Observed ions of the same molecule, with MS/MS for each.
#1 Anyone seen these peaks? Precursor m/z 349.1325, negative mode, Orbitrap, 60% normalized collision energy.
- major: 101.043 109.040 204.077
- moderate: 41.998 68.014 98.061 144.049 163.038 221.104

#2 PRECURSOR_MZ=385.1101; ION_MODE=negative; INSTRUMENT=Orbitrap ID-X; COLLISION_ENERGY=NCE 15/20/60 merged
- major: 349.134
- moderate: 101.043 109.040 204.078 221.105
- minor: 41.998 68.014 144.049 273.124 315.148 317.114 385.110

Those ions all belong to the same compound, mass 350.1398 from 349.1325 as [M-H]-; 350.1407 from 385.1101 as [M+Cl]-.
Q: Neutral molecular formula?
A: C16H22N4O3S
Q: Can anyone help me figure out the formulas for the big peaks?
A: from the [M-H]- precursor, 204.077 C10H10N3O2-, 109.040 C5H5N2O-, 101.043 C5H9S-, 68.014 C3H2NO-, 41.998 CNO-
Q: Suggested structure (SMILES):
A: Cc1nc(C(=O)N2CCC(NC(=O)C3CCCSC3)C2)cc(=O)[nH]1
